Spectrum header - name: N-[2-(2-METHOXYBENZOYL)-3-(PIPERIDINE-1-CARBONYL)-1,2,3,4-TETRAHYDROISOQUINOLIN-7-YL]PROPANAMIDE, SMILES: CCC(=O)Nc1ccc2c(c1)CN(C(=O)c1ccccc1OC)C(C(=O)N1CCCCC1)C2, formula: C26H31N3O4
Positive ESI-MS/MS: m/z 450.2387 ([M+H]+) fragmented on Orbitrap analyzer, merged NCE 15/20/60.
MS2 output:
95.049(3) [C6H7O+],
135.044(100) [C8H7O2+],
337.155(31) [C20H21N2O3+],
365.149(50) [C21H21N2O4+]
